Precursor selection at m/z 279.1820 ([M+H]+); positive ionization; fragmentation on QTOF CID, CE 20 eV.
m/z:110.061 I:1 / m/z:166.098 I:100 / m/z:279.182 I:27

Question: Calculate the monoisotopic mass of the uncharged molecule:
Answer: 278.1743
Question: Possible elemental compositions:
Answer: C14H22N4O2 (+1.6 ppm), C12H27N2O3P (-4.3 ppm), C13H27ClN2O2 (-5.0 ppm), C13H26O6 (+6.4 ppm); 7 CHNOPSFCl formulas within 10 ppm
Question: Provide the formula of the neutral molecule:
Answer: C14H22N4O2
Question: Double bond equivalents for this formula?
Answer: 6
Question: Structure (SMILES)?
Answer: Cc1noc(C2CCN(CC(=O)N(C)CC3CC3)C2)n1
